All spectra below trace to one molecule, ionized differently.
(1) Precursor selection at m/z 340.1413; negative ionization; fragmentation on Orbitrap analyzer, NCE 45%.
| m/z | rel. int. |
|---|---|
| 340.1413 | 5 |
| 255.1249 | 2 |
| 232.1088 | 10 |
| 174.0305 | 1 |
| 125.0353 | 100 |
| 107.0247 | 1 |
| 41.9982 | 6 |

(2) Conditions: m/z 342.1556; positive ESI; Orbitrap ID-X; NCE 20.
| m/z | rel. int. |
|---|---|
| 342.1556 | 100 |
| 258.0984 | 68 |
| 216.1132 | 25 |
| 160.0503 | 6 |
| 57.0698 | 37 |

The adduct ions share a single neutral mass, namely 341.1486 from 340.1413 as [M-H]-; 341.1483 from 342.1556 as [M+H]+.
Formula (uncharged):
C17H19N5O3
Assign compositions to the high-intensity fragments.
from the [M+H]+ precursor, 258.0984 C12H12N5O2+; 216.1132 C12H14N3O+; 160.0503 C8H6N3O+; 57.0698 C4H9+
Compound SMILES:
Cc1cc(=O)nc(-n2nc(-c3ccco3)cc2NC(=O)C(C)(C)C)[nH]1
